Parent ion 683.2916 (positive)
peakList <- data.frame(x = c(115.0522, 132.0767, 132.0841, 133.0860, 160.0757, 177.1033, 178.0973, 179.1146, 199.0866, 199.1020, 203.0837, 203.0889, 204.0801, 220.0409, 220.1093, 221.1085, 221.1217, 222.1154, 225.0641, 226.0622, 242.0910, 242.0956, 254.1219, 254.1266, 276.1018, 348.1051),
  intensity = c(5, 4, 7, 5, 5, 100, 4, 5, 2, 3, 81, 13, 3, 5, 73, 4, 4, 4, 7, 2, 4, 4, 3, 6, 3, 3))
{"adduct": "[2M+H]+", "formula": "C15H23N3O4S", "fragments": "220.1093 C11H14N3O2+, 177.1033 C10H13N2O+, 160.0757 C10H10NO+, 132.0767 C4H10N3O2+, 115.0522 C4H7N2O2+", "name": "[2-({4-[(2-methylpropane-2-sulfonyl)methyl]phenyl}amino)propanoyl]urea", "smiles": "CC(Nc1ccc(CS(=O)(=O)C(C)(C)C)cc1)C(=O)NC(N)=O", "instrument": "Bruker timsTOF Pro 2", "collision_energy": "60 eV", "ccs": "246.9"}
